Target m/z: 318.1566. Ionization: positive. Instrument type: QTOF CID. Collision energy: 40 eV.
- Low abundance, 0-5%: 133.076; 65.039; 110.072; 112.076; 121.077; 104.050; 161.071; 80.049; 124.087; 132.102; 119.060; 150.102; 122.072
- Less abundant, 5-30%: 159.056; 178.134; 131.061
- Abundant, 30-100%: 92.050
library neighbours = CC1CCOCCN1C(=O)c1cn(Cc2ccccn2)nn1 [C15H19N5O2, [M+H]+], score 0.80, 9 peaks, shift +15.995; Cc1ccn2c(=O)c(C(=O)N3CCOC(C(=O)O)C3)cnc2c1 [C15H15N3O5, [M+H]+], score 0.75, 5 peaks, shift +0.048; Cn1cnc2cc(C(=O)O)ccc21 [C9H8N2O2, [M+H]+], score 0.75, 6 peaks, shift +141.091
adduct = [M+H]+
candidate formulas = C9H25Cl2N7O (-1.4 ppm), C15H19N5O3 (+1.7 ppm), C9H24ClN5O5 (+8.6 ppm), C10H17F2N9O (-9.7 ppm); 31 CHNOPSFCl formulas within 10 ppm
formula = C15H19N5O3
fragments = 92.050 C6H6N+, 65.039 C5H5+
smiles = CC1CN(C(=O)c2cn(Cc3ccccn3)nn2)CC(CO)O1
name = (6-methyl-4-{1-[(pyridin-2-yl)methyl]-1H-1,2,3-triazole-4-carbonyl}morpholin-2-yl)methanol
